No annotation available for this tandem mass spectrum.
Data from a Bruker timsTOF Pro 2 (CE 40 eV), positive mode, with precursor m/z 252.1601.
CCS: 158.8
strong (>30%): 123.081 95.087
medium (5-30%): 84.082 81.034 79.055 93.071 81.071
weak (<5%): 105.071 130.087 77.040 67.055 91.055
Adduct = [M+H]+
Precursor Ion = C14H22NO3+
Fragments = 123.081 C8H11O+; 95.087 C7H11+; 84.082 C5H10N+; 81.034 C5H5O+; 79.055 C6H7+
Diagnostic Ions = 84.082 = tetrahydropyridinium (piperidine type)
Formula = C14H21NO3
Smiles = OC(=O)C1CCCCN1C(=O)C=C1CCCCC1
Name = 1-(2-cyclohexylideneacetyl)piperidine-2-carboxylic acid
